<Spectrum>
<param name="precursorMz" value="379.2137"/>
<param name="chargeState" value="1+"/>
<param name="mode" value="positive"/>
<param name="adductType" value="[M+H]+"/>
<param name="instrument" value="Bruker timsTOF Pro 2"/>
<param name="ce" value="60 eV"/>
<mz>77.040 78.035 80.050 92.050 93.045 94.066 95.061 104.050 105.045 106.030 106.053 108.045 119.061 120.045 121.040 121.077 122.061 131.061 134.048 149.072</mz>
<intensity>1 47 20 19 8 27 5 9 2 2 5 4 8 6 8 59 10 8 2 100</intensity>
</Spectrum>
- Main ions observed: 149.072 C8H9N2O+; 121.077 C7H9N2+; 78.035 C5H4N+
- State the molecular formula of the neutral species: C22H26N4O2
- Notes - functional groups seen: amide; methoxy; aniline nitrogen; benzene ring; pyridine; indole; piperidine
- Which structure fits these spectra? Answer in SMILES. n1cccc(C(=O)N2CCC(c3c[nH]c4ccc(OC)cc34)CC2)c1N(C)C
